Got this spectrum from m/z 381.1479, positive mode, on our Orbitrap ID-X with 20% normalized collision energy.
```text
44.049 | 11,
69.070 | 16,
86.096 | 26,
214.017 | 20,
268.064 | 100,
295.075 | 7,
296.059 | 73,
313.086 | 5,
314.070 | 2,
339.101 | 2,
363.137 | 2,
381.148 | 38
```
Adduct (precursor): [M+H]+
Neutral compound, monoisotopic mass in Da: 380.1406
Possible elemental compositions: C18H24N2O5S (+0.1 ppm), C15H22F2N2O7 (+2.9 ppm), C10H24Cl2F2N8O (-3.1 ppm), C13H19F3N6O4 (-3.6 ppm); 65 CHNOPSFCl formulas within 5 ppm
Best-fit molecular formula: C18H24N2O5S
Annotated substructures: carboxylic acid, amide, sulfonamide, benzene ring, piperidine
Resolved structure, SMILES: C=CCC(C)NC(=O)C1CCN(S(=O)(=O)c2ccc(C(=O)O)cc2)CC1
